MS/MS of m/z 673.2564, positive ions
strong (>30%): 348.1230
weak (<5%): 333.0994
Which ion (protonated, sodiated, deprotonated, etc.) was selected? [2M+Na]+
Formula: C16H20FNO5
Instrument: Bruker timsTOF Pro 2
Energy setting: 60 eV
Collision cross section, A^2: 245.9
